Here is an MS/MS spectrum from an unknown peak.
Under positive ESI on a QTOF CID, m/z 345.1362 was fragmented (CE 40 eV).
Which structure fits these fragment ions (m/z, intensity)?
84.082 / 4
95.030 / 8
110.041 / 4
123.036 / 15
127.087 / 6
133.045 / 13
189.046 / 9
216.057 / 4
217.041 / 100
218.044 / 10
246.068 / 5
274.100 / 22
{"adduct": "[M+H]+", "neutral_mass": "344.1285", "formula": "C17H17FN4O3", "rdbe": "11", "groups": "amide; lactam; benzene ring; aryl fluoride", "smiles": "c1cc(-n2nc(C(=O)N3CCCNC(=O)C3C)ccc2=O)ccc1F"}
